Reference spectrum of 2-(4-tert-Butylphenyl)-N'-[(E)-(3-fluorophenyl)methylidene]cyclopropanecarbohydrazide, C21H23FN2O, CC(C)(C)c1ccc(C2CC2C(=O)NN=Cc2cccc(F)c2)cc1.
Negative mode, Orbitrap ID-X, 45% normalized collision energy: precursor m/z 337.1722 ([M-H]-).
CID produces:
41.9980: 68 <CNO->
89.0390: 30 <C7H5->
109.0452: 100
137.0512: 71 <C7H6FN2->
173.1326: 96 <C13H17->
199.1123: 21 <C14H15O->
337.1711: 31 <C21H22FN2O->
